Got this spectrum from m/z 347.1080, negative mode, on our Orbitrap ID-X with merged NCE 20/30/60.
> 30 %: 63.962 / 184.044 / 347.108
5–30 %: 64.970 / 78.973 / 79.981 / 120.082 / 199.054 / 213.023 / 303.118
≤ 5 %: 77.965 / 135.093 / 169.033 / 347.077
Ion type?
[M-H]-
Determine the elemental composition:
C17H20N2O4S
Q: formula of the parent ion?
C17H19N2O4S-
What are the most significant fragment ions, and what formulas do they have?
303.118 C16H19N2O2S-; 213.023 C9H9O4S-; 199.054 C8H11N2O2S-; 184.044 C8H10NO2S-; 63.962 O2S-
Proposed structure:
CCc1cccnc1CNS(=O)(=O)c1cc(C(=O)O)cc(C)c1C
Name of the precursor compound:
3-{[(3-ethylpyridin-2-yl)methyl]sulfamoyl}-4,5-dimethylbenzoic acid
